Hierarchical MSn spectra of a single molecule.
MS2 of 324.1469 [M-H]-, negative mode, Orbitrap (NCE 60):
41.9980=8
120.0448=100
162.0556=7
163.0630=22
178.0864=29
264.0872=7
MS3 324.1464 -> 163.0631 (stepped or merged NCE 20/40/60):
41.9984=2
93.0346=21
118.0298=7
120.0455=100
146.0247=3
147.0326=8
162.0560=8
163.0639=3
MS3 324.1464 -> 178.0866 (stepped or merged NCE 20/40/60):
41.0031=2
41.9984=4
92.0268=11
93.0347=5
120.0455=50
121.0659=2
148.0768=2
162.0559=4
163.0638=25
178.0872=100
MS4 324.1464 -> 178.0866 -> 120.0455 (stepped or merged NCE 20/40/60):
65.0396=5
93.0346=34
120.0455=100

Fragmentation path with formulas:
C17H18N5O2- -(C7H6N4)-> C10H12NO2- -(C3H6O)-> C7H6NO-
What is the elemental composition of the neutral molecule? C17H19N5O2. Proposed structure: COc1cccc(CNC(=O)CCNc2cnc3cnccn23)c1. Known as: 3-({IMIDAZO[1,2-A]PYRAZIN-3-YL}AMINO)-N-[(3-METHOXYPHENYL)METHYL]PROPANAMIDE.
